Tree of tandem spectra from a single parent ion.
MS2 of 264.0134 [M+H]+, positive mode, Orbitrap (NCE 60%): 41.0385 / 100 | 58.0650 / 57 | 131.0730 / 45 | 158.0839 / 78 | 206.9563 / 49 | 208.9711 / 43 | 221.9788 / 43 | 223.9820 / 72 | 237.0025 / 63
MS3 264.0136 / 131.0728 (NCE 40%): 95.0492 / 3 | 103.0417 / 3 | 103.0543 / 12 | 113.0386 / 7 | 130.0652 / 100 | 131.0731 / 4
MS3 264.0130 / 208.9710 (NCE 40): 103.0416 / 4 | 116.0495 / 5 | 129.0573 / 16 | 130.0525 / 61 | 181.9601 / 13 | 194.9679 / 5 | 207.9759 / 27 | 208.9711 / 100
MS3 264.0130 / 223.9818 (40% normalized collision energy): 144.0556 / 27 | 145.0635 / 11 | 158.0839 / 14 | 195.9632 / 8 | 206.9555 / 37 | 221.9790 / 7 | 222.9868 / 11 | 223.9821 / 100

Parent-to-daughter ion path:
C11H11BrN3+, minus C3H5N gives C8H6BrN2+
C11H11BrN3+, minus C3H4 gives C8H7BrN3+
1. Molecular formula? C11H10BrN3
2. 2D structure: C=CCNc1ncnc2ccc(Br)cc12
3. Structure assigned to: SMER28
